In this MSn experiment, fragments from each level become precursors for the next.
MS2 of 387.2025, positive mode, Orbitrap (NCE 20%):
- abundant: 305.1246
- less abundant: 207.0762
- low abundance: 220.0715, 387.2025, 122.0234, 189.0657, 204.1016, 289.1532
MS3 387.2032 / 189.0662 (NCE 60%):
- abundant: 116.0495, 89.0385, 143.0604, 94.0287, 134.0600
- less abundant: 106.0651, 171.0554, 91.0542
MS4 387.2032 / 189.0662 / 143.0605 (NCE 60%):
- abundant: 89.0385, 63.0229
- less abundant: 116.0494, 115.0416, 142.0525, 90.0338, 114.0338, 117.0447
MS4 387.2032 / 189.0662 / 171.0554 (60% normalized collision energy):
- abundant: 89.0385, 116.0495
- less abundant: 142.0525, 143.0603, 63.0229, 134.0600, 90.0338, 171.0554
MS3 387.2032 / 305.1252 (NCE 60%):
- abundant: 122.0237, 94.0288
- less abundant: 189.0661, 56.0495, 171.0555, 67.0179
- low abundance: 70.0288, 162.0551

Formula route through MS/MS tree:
C20H27N4O4+, minus C10H18N2O2 gives C10H9N2O2+, minus CH2O2 gives C9H7N2+
C20H27N4O4+, minus C10H18N2O2 gives C10H9N2O2+, minus H2O gives C10H7N2O+
C20H27N4O4+, minus C6H10 gives C14H17N4O4+
1. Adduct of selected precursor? [M+H]+
2. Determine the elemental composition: C20H26N4O4
3. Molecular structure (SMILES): CCc1nnc(C2CC(O)CN2C(=O)c2ccnc(OC3CCCCC3)c2)o1
